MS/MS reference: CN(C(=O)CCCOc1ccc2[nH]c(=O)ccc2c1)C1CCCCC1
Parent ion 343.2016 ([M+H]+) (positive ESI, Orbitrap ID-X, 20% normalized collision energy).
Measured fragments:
strong (>30%): 182.154
medium (5-30%): 162.055 100.076
weak (<5%): 343.203
